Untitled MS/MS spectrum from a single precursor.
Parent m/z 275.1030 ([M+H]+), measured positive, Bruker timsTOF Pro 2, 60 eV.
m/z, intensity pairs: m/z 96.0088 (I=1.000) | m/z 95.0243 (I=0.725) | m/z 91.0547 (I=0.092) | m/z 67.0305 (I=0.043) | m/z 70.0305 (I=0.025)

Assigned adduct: [M+H]+. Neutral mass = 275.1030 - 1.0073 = 274.0957 Da.
How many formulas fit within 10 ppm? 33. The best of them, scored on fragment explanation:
C14H14N2O4 +1.3 ppm, 100%
C11H15FN2O5 -2.8 ppm, 100%
C9H15ClN6O2 +4.5 ppm, 100%
C8H15N6O3P +5.1 ppm, 100%
Candidate C14H14N2O4 preferred (+1.3 ppm, RDBE 9); candidates such as C11H15FN2O5 achieve the same coverage only with more heteroatom kinds.
Working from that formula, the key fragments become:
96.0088 C4H2NO2+, loss of C10H13NO2
95.0243 C4H3N2O+, loss of C10H12O3
91.0547 C7H7+, loss of C7H8N2O4; benzyl/tropylium
67.0305 C3H3N2+, loss of C11H12O4
Portions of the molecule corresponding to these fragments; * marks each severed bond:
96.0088 *C(=O)c1cocn1
Annotation: O=C(c1cocn1)N1CCOc2ccccc2C1CO, C14H14N2O4
